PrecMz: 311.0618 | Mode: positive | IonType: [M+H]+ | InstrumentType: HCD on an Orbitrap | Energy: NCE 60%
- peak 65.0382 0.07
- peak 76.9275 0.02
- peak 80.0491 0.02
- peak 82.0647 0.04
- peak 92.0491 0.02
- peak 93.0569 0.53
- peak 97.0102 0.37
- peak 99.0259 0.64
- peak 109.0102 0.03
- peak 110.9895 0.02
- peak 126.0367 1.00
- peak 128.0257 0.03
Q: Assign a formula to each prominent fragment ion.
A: 128.0257 C6H7ClN+, 126.0367 C6H8NS+, 99.0259 C5H7S+, 97.0102 C5H5S+, 93.0569 C6H7N+
Q: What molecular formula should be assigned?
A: C14H15ClN2O2S
Q: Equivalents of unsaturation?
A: 8
Q: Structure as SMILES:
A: c1(NC(=O)NCC(OC)c2ccsc2)ccccc1Cl
